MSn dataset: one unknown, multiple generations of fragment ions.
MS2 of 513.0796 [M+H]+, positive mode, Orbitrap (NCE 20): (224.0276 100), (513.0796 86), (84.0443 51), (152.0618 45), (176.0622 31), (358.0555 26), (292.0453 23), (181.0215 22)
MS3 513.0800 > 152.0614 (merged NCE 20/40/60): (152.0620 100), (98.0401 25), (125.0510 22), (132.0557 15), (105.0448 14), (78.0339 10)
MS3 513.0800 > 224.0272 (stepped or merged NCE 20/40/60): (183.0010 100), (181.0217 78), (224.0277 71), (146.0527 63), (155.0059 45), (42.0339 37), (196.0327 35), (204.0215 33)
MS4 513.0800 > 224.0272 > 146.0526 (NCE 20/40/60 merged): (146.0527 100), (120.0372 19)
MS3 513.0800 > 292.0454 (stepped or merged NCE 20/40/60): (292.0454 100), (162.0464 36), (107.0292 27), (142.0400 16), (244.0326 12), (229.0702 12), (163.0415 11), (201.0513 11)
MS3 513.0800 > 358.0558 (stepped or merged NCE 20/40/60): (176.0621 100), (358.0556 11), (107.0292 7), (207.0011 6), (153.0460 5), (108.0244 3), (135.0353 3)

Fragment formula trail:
C24H17Cl2F2N6O+ -(C17H10Cl2FN3O)-> C7H7FN3+
C24H17Cl2F2N6O+ -(C13H9ClFN5)-> C11H8ClFNO+ -(CHClNO)-> C10H7F+
Formula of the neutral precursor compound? C24H16Cl2F2N6O
Annotated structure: CC1=C(C(=O)Nc2cc3cn[nH]c3cc2F)C(c2ccc(Cl)cc2F)N=C(c2ccnc(Cl)c2)N1
